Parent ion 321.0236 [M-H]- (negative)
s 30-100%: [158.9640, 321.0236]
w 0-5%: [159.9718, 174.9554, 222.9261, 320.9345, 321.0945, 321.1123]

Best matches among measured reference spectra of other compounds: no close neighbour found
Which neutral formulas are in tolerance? C12H16Cl2N2O2S (-0.2 ppm), C11H10N6O2S2 (+0.7 ppm), C10H10Cl2F2N6 (-1.0 ppm), C14H9F2N2O3P (-3.1 ppm), C8H17ClFN2O4PS (-3.2 ppm); 53 CHNOPSFCl formulas within 5 ppm
Assigned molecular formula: C12H16Cl2N2O2S
Peak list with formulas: 158.9640 C6H3Cl2N-
SMILES: O=S(=O)(Nc1cc(Cl)cc(Cl)c1)N1CCCCCC1
MS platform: Orbitrap ID-X
CE: stepped or merged NCE 20/60
